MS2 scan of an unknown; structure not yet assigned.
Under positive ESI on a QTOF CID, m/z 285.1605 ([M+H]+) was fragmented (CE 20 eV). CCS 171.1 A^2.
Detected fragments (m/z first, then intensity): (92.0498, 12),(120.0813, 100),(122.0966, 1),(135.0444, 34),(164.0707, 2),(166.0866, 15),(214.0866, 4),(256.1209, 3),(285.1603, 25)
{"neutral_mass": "284.1525", "precursor_ion": "C17H21N2O2+", "fragments": "256.1209 C15H16N2O2+; 166.0866 C9H12NO2+; 135.0444 C8H7O2+; 120.0813 C8H10N+; 92.0498 C6H6N+", "formula": "C17H20N2O2", "rdbe": "9", "groups": "carboxylic acid; tertiary amine; benzene ring; pyridine", "smiles": "CCC(c1ccncc1)N(C)Cc1cccc(C(=O)O)c1"}
